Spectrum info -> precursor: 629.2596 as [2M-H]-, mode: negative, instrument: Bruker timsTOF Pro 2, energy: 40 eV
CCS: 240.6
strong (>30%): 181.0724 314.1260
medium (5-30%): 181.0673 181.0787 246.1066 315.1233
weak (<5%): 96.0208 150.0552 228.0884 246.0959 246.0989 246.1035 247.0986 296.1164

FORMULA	C15H17N5O3
FRAGMENTS	314.1260 C15H16N5O3-, 228.0884 C11H10N5O-, 96.0208 C3H2N3O-
GROUPS	amide; benzene ring
SMILES	CN(C(=O)C1CC1)c1ccccc1C(=O)NCc1n[nH]c(=O)[nH]1
